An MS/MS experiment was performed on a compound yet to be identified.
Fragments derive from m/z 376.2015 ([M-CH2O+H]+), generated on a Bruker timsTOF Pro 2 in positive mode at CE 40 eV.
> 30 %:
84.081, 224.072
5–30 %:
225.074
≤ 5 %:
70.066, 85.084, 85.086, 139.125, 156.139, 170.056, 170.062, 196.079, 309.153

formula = C24H27N3O3
smiles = Cc1cccc(C)c1N1C(=O)CC(N2CCC(C(=O)Nc3ccccc3)CC2)C1=O
